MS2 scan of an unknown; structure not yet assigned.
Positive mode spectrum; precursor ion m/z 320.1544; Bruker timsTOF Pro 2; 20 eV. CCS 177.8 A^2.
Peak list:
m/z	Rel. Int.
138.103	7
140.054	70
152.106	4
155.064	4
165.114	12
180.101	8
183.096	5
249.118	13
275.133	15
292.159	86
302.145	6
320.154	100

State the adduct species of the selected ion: [M+H]+
Identify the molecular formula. C15H21N5OS
Connectivity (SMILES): C(CC)c1nc(CN2CCN(c3cnn(C)c3)C(=O)C2)cs1
